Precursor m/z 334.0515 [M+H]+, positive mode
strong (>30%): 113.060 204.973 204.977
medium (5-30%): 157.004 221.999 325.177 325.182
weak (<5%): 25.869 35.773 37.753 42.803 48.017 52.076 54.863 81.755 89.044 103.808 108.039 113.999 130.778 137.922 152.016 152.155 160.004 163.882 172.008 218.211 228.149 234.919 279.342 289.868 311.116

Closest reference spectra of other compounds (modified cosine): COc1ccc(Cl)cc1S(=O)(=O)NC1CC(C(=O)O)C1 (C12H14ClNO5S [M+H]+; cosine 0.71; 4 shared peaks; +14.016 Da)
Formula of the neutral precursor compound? C13H16ClNO5S
MS2 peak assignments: 221.999 C7H9ClNO3S+; 204.973 C7H6ClO3S+; 113.060 C6H9O2+
Compound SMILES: C=C(C)CC(NS(=O)(=O)c1ccc(OC)cc1Cl)C(=O)O
What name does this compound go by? 2-(2-chloro-4-methoxybenzenesulfonamido)-4-methylpent-4-enoic acid
MS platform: Bruker timsTOF Pro 2
Energy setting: 20 eV
Collision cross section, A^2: 239.2
